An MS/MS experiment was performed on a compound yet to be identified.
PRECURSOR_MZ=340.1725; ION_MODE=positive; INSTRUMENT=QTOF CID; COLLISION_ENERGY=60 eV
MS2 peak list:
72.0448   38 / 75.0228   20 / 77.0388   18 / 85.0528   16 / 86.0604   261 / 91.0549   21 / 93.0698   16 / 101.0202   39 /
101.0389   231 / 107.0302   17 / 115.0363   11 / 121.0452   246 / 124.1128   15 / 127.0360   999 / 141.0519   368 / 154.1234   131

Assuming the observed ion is [M+H]+, M is 340.1725 - 1.0073 = 339.1652 Da.
Mass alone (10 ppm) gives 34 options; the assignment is C18H23F2NO3, error +1.8 ppm, RDBE 7.
Main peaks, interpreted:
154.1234 C9H16NO+, loss of C9H8F2O2
141.0519 C8H7F2+, loss of C10H17NO3
127.0360 C7H5F2+, loss of C11H19NO3
121.0452 C8H6F+, loss of C10H18FNO3
101.0389 C8H5+, loss of C10H19F2NO3
86.0604 C4H8NO+, loss of C14H16F2O2
72.0448 C3H6NO+, loss of C15H18F2O2
Correct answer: c1(F)cc(F)ccc1CCC(=O)N1CCOCC1C1CCCC1O with formula C18H23F2NO3
